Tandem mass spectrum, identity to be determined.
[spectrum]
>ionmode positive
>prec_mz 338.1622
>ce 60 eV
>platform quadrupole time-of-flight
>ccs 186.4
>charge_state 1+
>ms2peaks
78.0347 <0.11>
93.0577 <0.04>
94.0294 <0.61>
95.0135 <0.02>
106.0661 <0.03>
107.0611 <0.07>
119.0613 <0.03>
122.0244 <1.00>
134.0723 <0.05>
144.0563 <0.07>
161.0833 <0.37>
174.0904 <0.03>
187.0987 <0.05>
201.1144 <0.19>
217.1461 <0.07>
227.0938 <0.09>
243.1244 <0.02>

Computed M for [M+H]+: 338.1622 - 1.0073 = 337.1549
Note: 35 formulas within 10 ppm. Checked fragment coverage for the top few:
C16H24N3O3P -1.8 ppm, 100%
C17H24ClN3O2 -2.3 ppm, 99%
C18H19N5O2 +3.1 ppm, 100%
C13H20ClN9 +5.6 ppm, 97%
C17H23NO6 +7.1 ppm, 97%
Tie-break: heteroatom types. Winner C18H19N5O2 (+3.1 ppm, RDBE 12); runner-up C16H24N3O3P needs more element kinds.
Candidate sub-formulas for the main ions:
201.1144 C11H13N4+, loss of C7H7NO2
161.0833 C8H9N4+, loss of C10H11NO2
122.0244 C6H4NO2+, loss of C12H16N4
94.0294 C5H4NO+, loss of C13H16N4O
78.0347 C5H4N+, loss of C13H16N4O2
The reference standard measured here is N-[3-tert-butyl-1-(pyridin-2-yl)-1H-pyrazol-5-yl]-6-hydroxypyridine-3-carboxamide, C18H19N5O2, CC(C)(C)c1cc(NC(=O)c2ccc(O)nc2)n(-c2ccccn2)n1.
